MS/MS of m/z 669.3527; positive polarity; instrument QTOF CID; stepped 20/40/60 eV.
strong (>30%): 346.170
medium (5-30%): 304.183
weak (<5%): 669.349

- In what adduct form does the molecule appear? [2M+Na]+
- Formula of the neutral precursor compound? C17H23F2N3O
- Which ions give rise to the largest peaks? 346.170 C17H23F2N3NaO+
